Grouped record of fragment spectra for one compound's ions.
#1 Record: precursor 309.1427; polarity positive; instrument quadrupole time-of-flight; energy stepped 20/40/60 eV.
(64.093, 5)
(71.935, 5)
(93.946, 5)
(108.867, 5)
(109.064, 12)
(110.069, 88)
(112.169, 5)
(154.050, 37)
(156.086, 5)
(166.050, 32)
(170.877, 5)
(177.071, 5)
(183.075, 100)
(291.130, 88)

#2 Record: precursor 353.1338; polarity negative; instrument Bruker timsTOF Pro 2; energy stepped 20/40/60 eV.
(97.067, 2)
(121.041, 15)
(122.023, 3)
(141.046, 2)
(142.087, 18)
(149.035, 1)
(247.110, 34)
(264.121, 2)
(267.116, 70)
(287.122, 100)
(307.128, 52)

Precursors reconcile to 308.1354 from 309.1427 as [M+H]+; 308.1356 from 353.1338 as [M+HCOO]-.
Which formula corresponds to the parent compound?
C13H19F3N2O3
Major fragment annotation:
from the [M+HCOO]- precursor, 307.128 C13H18F3N2O3-, 287.122 C13H17F2N2O3-, 142.087 C7H12NO2-, 122.023 C4H3F3N-, 121.041 C6H5N2O-
Report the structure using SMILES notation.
NC(=O)C1CN(C(=O)C2(O)CCCCC2)CC1C(F)(F)F
Identify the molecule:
(3S,4S)-1-(1-hydroxycyclohexanecarbonyl)-4-(trifluoromethyl)pyrrolidine-3-carboxamide
